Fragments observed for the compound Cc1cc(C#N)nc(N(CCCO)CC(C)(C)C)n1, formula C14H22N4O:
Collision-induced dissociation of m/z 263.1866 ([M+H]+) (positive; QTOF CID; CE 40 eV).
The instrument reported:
ABUNDANT (> 30 %): 147.0670 [C7H7N4+]. LESS ABUNDANT (5–30 %): 135.0672 [C6H7N4+] 175.0982 [C9H11N4+]. LOW ABUNDANCE (≤ 5 %): 105.0451 108.0564 120.0567 [C6H6N3+].
